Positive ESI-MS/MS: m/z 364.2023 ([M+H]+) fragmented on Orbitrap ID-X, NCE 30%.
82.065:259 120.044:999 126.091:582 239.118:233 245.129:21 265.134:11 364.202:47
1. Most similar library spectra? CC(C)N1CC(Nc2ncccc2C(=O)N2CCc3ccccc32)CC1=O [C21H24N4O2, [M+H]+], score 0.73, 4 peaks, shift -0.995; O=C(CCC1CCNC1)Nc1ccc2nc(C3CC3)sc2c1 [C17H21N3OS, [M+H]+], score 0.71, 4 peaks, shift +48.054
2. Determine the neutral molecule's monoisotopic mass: 363.1947
3. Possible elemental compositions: C22H25N3O2 (+1.0 ppm), C19H29ClF3N (+2.6 ppm), C21H30ClNO2 (-4.1 ppm), C14H29F4N3OS (-4.7 ppm); 22 CHNOPSFCl formulas within 5 ppm
4. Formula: C22H25N3O2
5. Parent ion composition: C22H26N3O2+
6. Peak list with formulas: 239.118 C15H15N2O+; 126.091 C7H12NO+; 120.044 C7H6NO+; 82.065 C5H8N+
7. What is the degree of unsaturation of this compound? 12
8. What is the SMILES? O=C(CCC1CCNC1)Nc1ccc(C(=O)N2CCc3ccccc32)cc1
